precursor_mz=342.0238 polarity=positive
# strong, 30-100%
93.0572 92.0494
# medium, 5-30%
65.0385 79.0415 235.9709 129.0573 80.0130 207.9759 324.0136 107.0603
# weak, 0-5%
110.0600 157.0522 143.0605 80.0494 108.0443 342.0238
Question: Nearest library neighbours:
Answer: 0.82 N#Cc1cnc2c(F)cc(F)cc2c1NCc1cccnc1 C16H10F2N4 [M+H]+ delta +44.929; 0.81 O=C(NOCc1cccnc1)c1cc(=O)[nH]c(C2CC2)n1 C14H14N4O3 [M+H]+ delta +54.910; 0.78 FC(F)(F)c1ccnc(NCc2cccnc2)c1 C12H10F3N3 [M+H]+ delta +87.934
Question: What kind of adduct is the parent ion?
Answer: [M+H]+
Question: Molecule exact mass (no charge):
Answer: 341.0164
Question: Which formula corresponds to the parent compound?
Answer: C16H12BrN3O
Question: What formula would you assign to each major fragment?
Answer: 93.0572 C6H7N+; 92.0494 C6H6N+; 79.0415 C5H5N+
Question: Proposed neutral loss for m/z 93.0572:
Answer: C10H6BrN2O
Question: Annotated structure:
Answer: O=c1ccc(-c2cccc(Br)c2)nn1Cc1cccnc1
Question: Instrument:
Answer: Orbitrap ID-X
Question: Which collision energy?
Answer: 60% (normalized)
